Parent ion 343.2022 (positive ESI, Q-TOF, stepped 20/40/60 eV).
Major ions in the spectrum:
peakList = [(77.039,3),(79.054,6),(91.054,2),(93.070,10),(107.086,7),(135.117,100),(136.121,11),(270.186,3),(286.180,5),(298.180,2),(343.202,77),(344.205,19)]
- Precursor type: [M+H]+
- Main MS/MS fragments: 135.117 C10H15+; 107.086 C8H11+; 93.070 C7H9+
- Note: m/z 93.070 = C7H9+
- Based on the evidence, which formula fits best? C20H26N2O3
- Canonical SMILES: C(Oc1ccc(NC(=O)C23CC4CC(CC(C4)C2)C3)c(C)c1)C(N)=O
- Identify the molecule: N-[4-(carbamoylmethoxy)-2-methylphenyl]adamantane-1-carboxamide
